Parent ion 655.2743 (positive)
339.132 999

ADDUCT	[2M+Na]+
FORMULA	C17H20N2O4
FRAGMENTS	339.132 C17H20N2NaO4+
RDBE	9
INSTRUMENT	Bruker timsTOF Pro 2
COLLISION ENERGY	20/40/60 eV combined
CCS	262.1
